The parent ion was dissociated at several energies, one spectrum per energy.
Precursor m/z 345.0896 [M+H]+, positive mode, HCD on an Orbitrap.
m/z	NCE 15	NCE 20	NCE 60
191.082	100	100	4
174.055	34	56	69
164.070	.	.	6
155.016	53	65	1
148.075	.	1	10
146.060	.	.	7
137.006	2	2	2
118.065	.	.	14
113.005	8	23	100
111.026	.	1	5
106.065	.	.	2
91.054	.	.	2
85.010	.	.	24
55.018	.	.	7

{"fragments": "191.082 C10H11N2O2+, 174.055 C10H8NO2+, 155.016 C7H7O2S+, 118.065 C8H8N+, 85.010 C4H5S+", "formula": "C17H16N2O4S", "smiles": "O=C(O)CC(NC(=O)c1ccc2c(c1)CCC(=O)N2)c1cccs1"}
